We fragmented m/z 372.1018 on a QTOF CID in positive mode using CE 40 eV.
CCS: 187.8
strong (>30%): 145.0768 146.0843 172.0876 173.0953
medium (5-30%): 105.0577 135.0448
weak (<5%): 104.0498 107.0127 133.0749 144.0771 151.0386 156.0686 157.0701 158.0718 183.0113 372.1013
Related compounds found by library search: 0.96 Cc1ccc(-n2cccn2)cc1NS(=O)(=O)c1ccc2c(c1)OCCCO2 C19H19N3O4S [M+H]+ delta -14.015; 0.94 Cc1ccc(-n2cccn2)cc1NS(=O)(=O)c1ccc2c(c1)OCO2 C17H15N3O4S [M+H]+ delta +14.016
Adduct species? [M+H]+
Empirical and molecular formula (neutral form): C18H17N3O4S
Any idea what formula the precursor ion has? C18H18N3O4S+
Compute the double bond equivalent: 12
Please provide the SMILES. Cc1ccc(-n2cccn2)cc1NS(=O)(=O)c1ccc2c(c1)OCCO2
What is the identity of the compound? N-[2-methyl-5-(1H-pyrazol-1-yl)phenyl]-2,3-dihydro-1,4-benzodioxine-6-sulfonamide
